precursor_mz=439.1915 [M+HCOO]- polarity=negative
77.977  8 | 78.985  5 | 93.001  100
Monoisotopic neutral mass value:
394.1926
Which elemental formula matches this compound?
C20H30N2O4S
Assigned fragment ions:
93.001 C2H5O2S-; 78.985 CH3O2S-; 77.977 CH2O2S-
Structural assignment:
CC1(C)CN(C(=O)NC(CS(C)(=O)=O)c2ccccc2)CC2(CCCC2)O1
Q: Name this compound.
N-(2-methanesulfonyl-1-phenylethyl)-7,7-dimethyl-6-oxa-9-azaspiro[4.5]decane-9-carboxamide
Which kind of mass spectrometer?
Bruker timsTOF Pro 2
Collision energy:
40 eV
Collision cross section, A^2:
202.8
